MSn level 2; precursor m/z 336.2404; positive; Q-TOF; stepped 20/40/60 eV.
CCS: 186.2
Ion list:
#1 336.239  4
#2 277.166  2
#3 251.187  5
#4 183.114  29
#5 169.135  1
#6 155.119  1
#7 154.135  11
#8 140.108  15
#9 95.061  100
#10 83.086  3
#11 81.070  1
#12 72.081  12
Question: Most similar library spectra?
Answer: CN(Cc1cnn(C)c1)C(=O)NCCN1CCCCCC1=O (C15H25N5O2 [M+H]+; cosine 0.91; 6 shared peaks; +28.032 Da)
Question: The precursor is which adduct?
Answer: [M+H]+
Question: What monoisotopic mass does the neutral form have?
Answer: 335.2321
Question: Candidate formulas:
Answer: C14H30FN5O3 (-0.4 ppm), C16H34ClN3O2 (-2.5 ppm), C17H29N5O2 (+3.0 ppm), C17H37NOS2 (+4.4 ppm), C16H33NO6 (+7.0 ppm); 10 CHNOPSFCl formulas within 10 ppm
Question: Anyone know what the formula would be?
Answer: C17H29N5O2
Question: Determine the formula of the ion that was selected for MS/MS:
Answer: C17H30N5O2+
Question: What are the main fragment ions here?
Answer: 183.114 C9H15N2O2+; 154.135 C8H16N3+; 140.108 C8H14NO+; 95.061 C5H7N2+; 72.081 C4H10N+
Question: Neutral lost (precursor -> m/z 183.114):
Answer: C8H15N3
Question: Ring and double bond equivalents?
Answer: 6
Question: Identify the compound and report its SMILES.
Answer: CCCN(Cc1cnn(C)c1)C(=O)NC1CCC(C(=O)NC)CC1
